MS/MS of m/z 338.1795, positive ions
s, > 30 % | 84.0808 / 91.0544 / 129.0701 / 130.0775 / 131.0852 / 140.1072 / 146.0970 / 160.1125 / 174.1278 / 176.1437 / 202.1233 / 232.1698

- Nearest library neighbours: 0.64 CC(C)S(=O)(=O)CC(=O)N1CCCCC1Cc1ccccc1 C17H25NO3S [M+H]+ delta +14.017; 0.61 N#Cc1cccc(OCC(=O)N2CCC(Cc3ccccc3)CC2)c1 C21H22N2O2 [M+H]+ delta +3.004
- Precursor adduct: [M+H]+
- So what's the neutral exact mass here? 337.1712
- Possible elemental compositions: C18H27NO3S (+3.1 ppm), C10H23F4N5O3 (-4.4 ppm), C12H28N5O2PS (+6.2 ppm), C11H24FN7O2S (+7.7 ppm), C15H29ClFN3S (-9.6 ppm); 27 CHNOPSFCl formulas within 10 ppm
- Determine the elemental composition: C18H27NO3S
- Fragment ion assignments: 232.1698 C15H22NO+; 202.1233 C13H16NO+; 160.1125 C11H14N+; 140.1072 C8H14NO+; 129.0701 C10H9+
- Loss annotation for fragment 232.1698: C3H6O2S
- Groups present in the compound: amide; sulfone; benzene ring
- Which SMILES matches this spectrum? CC(C)S(=O)(=O)C(C)C(=O)N1CCCC(c2ccccc2)CC1
- Instrument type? Bruker timsTOF Pro 2
- Which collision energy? 40 eV
- Collision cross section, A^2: 178.2
